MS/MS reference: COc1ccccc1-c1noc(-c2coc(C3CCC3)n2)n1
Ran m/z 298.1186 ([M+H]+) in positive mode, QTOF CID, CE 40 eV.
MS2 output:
strong (>30%): 150.056
medium (5-30%): 168.067 122.061 122.025 94.066
weak (<5%): 93.058 67.055
